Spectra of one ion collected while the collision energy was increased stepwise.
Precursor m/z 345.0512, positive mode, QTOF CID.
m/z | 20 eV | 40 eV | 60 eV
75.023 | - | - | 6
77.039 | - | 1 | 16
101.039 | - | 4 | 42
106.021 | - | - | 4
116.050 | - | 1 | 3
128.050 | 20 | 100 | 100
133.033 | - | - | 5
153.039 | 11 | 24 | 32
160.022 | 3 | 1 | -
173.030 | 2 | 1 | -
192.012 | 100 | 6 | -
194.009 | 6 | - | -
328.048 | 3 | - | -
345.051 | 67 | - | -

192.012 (C9H6NO2S+) is most intense at low collision energy but is overtaken by 128.050 (C9H6N+) at high collision energy.
{"adduct": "[M+H]+", "formula": "C17H10F2N2O2S", "smiles": "C#Cc1cc(F)c(NS(=O)(=O)c2cccc3cccnc23)c(F)c1"}
